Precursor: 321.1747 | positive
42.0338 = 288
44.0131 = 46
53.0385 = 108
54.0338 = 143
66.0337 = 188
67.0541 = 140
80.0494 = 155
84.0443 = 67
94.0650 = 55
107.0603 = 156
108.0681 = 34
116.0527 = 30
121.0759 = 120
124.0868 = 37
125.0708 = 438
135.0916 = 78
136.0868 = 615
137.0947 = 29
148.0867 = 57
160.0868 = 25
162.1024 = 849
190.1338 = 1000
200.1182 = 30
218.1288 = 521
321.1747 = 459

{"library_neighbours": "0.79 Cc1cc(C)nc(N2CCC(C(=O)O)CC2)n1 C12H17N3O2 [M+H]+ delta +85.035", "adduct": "[M+H]+", "candidate_formulas": "C16H24N4OS (+1.1 ppm), C13H25FN4O2S (-2.5 ppm), C15H29ClN2OS (-4.6 ppm); 13 CHNOPSFCl formulas within 5 ppm", "formula": "C16H24N4OS", "fragments": "190.1338 C11H16N3+; 162.1024 C9H12N3+; 136.0868 C7H10N3+", "rdbe": "7", "smiles": "Cc1cc(N2CCCC(C(=O)N3CCSCC3)C2)nc(C)n1", "instrument": "Orbitrap ID-X, MSn scans merged into one pseudo-MS2", "collision_energy": "merged NCE 20/40/60"}
